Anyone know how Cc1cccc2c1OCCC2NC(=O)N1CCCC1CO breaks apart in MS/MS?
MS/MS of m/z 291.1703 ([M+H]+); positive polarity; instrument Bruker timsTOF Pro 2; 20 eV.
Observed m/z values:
M/Z        rel. int.  Annotation
84.0808    3.8        C5H10N+
102.0917   40.2       C5H12NO+
119.0860   3.4        C9H11+
127.0870   5.4        C6H11N2O+
128.0708   3.6        C6H10NO2+
145.0976   92.4       C6H13N2O2+
147.0809   100.0      C10H11O+
291.1708   17.4       C16H23N2O3+
